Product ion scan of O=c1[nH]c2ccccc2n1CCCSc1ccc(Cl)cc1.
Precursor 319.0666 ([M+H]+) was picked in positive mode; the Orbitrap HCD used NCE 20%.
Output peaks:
S >30%	175.0866 [C10H11N2O+]
M 5-30%	147.0552 [C8H7N2O+] 180.9843 319.0669 [C16H16ClN2OS+]
W <5%	162.9736
